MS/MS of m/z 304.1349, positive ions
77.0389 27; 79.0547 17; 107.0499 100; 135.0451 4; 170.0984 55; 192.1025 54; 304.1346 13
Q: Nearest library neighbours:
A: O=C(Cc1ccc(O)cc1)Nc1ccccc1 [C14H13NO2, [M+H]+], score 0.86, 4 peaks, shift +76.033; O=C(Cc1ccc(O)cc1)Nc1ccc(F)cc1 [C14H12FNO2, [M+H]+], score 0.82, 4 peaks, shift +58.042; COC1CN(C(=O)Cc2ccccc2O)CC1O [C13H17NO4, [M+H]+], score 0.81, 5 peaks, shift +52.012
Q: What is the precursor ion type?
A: [M+H]+
Q: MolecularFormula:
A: C17H18FNO3
Q: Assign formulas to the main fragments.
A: 170.0984 C9H13FNO+; 79.0547 C6H7+; 77.0389 C6H5+
Q: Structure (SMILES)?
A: CC(CNC(=O)Cc1ccccc1O)Oc1ccccc1F
Q: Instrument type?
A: Bruker timsTOF Pro 2
Q: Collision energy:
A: stepped 20/40/60 eV
Q: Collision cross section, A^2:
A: 169.5
